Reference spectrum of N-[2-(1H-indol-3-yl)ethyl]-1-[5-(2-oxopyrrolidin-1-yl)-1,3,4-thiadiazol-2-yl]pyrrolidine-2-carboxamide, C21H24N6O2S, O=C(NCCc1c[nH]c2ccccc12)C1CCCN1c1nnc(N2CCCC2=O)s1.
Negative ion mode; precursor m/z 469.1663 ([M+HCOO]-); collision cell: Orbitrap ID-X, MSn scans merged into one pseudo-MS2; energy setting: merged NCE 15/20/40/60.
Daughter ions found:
41.9984:31[CNO-] 44.9976:176 57.9755:193 66.0097:305 84.0453:214[C4H6NO-] 138.0671:30 163.0624:999 195.0343:708[C7H7N4OS-] 338.1078:134[C17H16N5OS-] 423.1608:315[C21H23N6O2S-]
